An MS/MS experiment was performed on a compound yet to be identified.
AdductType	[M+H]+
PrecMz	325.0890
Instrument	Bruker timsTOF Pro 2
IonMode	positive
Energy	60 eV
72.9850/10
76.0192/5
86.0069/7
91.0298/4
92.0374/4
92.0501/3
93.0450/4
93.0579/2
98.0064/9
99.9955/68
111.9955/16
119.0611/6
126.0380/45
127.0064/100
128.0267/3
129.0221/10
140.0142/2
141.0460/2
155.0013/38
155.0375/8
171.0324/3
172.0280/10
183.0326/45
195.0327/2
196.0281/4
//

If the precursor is [M+H]+, then M = 325.0890 - 1.0073 = 324.0817 Da.
Of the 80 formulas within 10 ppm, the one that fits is C14H17ClN4OS (+1.7 ppm, RDBE 8).
Breaking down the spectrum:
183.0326 C8H8ClN2O+, loss of C6H10N2S
172.0280 C6H7ClN3O+, loss of C8H11NS
155.0013 C6H4ClN2O+, loss of C8H14N2S
129.0221 C5H6ClN2+, loss of C9H12N2OS
127.0064 C5H4ClN2+, loss of C9H14N2OS
126.0380 C6H8NS+, loss of C8H10ClN3O
111.9955 C5H3ClN+, loss of C9H15N3OS
Explained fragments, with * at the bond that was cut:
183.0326 *C(=O)c1cnc(NCC)c(Cl)c1
172.0280 *NC(=O)c1cnc(N*)c(Cl)c1
129.0221 *Nc1ncc(*)cc1Cl
127.0064 *Nc1ncc(*)cc1Cl
Our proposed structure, CCNc1ncc(C(=O)NC(C)(C)c2nccs2)cc1Cl, matches the formula C14H17ClN4OS.
